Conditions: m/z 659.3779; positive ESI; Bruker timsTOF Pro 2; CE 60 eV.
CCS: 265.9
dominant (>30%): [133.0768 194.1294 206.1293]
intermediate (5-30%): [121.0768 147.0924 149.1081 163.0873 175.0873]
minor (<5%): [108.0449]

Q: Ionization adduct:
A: [2M+H]+
Q: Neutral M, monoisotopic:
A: 329.1852
Q: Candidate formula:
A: C17H23N5O2
Q: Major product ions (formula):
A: 206.1293 C11H16N3O+, 194.1294 C10H16N3O+, 175.0873 C10H11N2O+, 163.0873 C9H11N2O+, 149.1081 C9H13N2+, 147.0924 C9H11N2+, 133.0768 C8H9N2+, 121.0768 C7H9N2+
Q: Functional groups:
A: amide; lactam; pyrazole
Q: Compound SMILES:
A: C1(c2cnn(C)c2)C(CNC(=O)c2[nH]ccc2C)CCC(=O)N1C
